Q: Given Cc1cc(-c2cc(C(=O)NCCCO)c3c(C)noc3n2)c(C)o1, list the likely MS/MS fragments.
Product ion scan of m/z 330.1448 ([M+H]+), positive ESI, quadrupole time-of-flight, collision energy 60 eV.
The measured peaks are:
228.077:100 115.054:58 116.050:44 171.058:43 158.060:35 170.060:33 185.072:31 148.052:30 215.070:30 197.034:29 155.060:26 144.045:26 156.069:25 142.054:25 130.066:23 176.046:22
